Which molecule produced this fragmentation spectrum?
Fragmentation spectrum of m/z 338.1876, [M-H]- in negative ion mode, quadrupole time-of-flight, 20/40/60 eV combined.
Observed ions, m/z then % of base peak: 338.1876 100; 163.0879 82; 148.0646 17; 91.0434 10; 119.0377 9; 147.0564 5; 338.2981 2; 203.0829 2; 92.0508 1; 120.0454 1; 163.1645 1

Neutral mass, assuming [M-H]-: 338.1876 + 1.0073 = 339.1949 Da.
Candidates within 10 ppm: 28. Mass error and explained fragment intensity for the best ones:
C20H25N3O2 +0.6 ppm, 91%
C17H26FN3O3 -2.8 ppm, 91%
C15H26ClN7 +3.1 ppm, 78%
C13H22FN9O +5.1 ppm, 90%
C17H29N3O2S -9.4 ppm, 91%
Equal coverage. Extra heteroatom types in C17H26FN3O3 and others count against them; C20H25N3O2 stands (+0.6 ppm, RDBE 10).
Going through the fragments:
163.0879 C9H11N2O-, loss of C11H13NO
148.0646 C8H8N2O-, loss of C12H16NO
147.0564 C8H7N2O-, loss of C12H17NO
119.0377 C7H5NO-, loss of C13H19N2O
91.0434 C6H5N-, loss of C14H19N2O2
Final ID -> CC(C)c1ccccc1NCC(=O)Nc1ccc(C(=O)N(C)C)cc1 | C20H25N3O2
